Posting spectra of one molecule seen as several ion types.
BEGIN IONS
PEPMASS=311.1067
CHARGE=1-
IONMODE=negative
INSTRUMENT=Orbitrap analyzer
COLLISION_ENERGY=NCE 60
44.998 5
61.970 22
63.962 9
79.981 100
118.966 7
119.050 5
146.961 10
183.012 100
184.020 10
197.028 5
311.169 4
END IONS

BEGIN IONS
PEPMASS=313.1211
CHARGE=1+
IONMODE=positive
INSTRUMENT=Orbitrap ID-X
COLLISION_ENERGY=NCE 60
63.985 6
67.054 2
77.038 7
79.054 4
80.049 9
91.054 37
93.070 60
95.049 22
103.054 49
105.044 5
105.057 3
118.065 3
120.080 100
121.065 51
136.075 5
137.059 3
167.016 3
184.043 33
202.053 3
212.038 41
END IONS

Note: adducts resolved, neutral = 312.1140 from 311.1067 as [M-H]-; 312.1138 from 313.1211 as [M+H]+.
Determine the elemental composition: C14H20N2O4S. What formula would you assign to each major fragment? from the [M+H]+ precursor, 212.038 C9H10NO3S+; 184.043 C8H10NO2S+; 120.080 C8H10N+; 103.054 C8H7+; 95.049 C6H7O+. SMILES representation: C(=O)(NCC1CCCO1)c1cc(S(N)(=O)=O)cc(C)c1C.
